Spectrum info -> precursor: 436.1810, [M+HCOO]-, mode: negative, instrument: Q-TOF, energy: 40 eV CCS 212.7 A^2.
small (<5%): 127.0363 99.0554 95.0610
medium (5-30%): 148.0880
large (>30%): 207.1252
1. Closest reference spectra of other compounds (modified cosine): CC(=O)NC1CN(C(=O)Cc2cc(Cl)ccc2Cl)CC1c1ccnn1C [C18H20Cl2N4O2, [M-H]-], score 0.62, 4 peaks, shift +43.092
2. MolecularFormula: C19H23F2N5O2
3. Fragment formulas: 207.1252 C10H15N4O-, 148.0880 C8H10N3-
4. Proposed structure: CC(=O)NC1CN(C(=O)NCCc2cc(F)ccc2F)CC1c1ccnn1C
